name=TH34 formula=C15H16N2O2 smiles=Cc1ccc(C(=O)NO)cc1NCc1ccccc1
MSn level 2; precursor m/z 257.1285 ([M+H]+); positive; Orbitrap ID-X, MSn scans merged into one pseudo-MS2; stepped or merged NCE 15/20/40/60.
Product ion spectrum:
mz,intensity,formula
51.023,48,
53.039,22,
63.023,47,
65.039,427,
77.039,69,C6H5+
79.054,214,C6H7+
91.054,999,C7H7+
95.049,180,
105.045,24,C6H5N2+
106.065,146,C7H8N+
124.076,136,C7H10NO+
134.060,229,C8H8NO+
224.107,35,C15H14NO+
257.129,55,C15H17N2O2+
